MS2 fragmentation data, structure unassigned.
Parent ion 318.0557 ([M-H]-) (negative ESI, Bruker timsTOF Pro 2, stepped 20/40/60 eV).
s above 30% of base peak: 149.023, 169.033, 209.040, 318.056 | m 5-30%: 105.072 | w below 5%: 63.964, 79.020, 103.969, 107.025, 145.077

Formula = C14H13N3O4S
Smiles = Cc1ccc(C)c(S(=O)(=O)Nc2nnc(-c3ccco3)o2)c1
